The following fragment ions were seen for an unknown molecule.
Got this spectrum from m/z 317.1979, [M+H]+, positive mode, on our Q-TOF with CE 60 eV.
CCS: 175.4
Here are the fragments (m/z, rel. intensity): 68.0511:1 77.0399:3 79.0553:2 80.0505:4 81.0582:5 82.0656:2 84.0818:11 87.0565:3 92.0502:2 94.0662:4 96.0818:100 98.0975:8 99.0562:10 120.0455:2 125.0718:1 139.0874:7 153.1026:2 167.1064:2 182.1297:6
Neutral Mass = 316.1899
Precursor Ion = C17H25N4O2+
Fragments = 99.0562 C4H7N2O+, 96.0818 C6H10N+, 84.0818 C5H10N+
Diagnostic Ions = 84.0818 = tetrahydropyridinium (piperidine type); 77.0399 = phenyl
Formula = C17H24N4O2
Rdbe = 8
Groups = amide; tertiary amine; urea; benzene ring; piperidine
Smiles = O=C(CCN1CCCC(N2CCNC2=O)C1)Nc1ccccc1
